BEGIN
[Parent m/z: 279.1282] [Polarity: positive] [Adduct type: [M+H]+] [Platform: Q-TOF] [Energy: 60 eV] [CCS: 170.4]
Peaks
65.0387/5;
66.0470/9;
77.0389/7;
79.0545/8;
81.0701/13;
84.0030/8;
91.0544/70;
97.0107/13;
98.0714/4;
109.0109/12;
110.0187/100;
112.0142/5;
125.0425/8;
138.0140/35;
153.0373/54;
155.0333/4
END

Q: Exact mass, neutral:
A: 278.1201
Q: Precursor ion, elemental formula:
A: C13H19N4OS+
Q: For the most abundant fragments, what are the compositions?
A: 153.0373 C8H9OS+; 125.0425 C7H9S+; 110.0187 C6H6S+; 109.0109 C6H5S+; 97.0107 C5H5S+
Q: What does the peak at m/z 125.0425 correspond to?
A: C7H9S+
Q: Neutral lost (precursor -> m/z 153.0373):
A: C5H10N4
Q: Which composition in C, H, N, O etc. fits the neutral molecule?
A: C13H18N4OS
Q: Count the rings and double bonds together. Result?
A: 7
Q: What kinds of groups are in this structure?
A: amide, thiophene
Q: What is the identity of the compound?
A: N-[(4,5-dimethyl-4H-1,2,4-triazol-3-yl)methyl]-5-ethyl-4-methylthiophene-2-carboxamide
Q: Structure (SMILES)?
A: CCc1sc(C(=O)NCc2nnc(C)n2C)cc1C
